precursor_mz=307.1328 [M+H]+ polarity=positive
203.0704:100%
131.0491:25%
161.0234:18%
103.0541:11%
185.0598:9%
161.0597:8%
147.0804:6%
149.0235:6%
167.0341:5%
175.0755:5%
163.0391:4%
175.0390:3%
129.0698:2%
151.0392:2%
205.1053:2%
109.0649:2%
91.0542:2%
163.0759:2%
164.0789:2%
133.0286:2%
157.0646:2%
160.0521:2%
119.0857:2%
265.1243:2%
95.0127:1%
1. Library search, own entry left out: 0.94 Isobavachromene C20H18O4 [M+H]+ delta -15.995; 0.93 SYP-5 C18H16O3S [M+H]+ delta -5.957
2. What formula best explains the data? C20H18O3
3. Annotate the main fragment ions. 203.0704 C12H11O3+; 185.0598 C12H9O2+; 175.0755 C11H11O2+; 161.0597 C10H9O2+; 161.0234 C9H5O3+; 147.0804 C10H11O+; 131.0491 C9H7O+; 103.0541 C8H7+
4. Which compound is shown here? lonchocarpin
5. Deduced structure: c1ccccc1C=CC(=O)c1ccc2c(c1O)C=CC(C)(C)O2
6. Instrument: Orbitrap ID-X
7. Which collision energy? NCE 45%
